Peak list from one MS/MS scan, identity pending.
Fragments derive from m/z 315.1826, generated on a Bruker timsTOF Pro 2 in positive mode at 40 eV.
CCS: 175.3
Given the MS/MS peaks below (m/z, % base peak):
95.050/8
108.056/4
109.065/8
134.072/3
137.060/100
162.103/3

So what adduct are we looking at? [M+H]+
Which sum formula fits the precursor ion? C17H23N4O2+
Which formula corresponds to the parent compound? C17H22N4O2
From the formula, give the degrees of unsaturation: 9
Name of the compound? 2,4,5-trimethyl-N-[1-(pyrimidin-2-yl)piperidin-4-yl]furan-3-carboxamide
Inferred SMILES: Cc1oc(C)c(C(=O)NC2CCN(c3ncccn3)CC2)c1C
